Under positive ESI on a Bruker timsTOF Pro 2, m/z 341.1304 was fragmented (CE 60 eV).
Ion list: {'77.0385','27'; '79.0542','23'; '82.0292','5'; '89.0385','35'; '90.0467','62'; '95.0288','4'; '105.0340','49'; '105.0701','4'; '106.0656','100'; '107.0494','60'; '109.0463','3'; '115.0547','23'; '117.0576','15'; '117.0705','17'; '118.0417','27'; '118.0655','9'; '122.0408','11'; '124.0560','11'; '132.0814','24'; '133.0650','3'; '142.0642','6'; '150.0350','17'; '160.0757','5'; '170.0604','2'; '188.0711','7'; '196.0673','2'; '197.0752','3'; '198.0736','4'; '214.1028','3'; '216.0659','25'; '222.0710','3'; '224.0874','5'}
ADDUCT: [M+H]+
NEUTRAL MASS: 340.1223
PRECURSOR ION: C19H18FN2O3+
FRAGMENTS: 107.0494 C7H7O+, 106.0656 C7H8N+, 90.0467 C7H6+
DIAGNOSTIC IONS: 105.0340 = benzoyl; 77.0385 = phenyl
FORMULA: C19H17FN2O3
RDBE: 12
GROUPS: amide; imide; benzene ring; aryl fluoride
SMILES: Cc1cc(F)ccc1NC(=O)c1ccc(CN2C(=O)CCC2=O)cc1
